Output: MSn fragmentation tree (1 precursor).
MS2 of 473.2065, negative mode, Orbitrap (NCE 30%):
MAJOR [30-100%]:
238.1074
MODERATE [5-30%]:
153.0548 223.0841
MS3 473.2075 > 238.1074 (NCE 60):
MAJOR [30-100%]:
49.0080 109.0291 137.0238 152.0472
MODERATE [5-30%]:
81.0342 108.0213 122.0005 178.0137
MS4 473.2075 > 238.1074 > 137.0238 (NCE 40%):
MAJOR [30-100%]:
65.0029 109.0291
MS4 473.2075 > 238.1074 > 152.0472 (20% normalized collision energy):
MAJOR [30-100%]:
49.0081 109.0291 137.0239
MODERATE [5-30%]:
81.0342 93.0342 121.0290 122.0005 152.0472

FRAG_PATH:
C28H29N2O5- -(C16H13NO)-> C12H16NO4- -(C4H8NO)-> C8H8O3-
- What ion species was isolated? [M-H]-
- MolecularFormula: C28H30N2O5
- Predicted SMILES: CCN(C(=O)c1cc(OC)c(OC)c(OC)c1)C(c1ccc(OC)cc1)c1c[nH]c2ccccc12
